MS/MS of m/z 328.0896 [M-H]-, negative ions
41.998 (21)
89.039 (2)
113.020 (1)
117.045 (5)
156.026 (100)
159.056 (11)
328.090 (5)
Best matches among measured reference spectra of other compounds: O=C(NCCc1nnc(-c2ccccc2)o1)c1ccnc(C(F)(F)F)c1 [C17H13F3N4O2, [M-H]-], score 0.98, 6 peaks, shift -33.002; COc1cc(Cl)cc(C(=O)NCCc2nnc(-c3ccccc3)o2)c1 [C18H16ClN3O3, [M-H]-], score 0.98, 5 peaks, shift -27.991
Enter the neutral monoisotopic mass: 329.0976
Elemental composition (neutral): C17H13F2N3O2
Which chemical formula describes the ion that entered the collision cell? C17H12F2N3O2-
What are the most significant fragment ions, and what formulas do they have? 159.056 C9H7N2O-, 117.045 C7H5N2-, 41.998 CNO-
Notable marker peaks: 41.998 = cyanate
Identify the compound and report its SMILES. O=C(NCCc1nnc(-c2ccccc2)o1)c1ccc(F)c(F)c1
Instrument: Orbitrap ID-X
Energy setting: NCE 15/20/60 merged
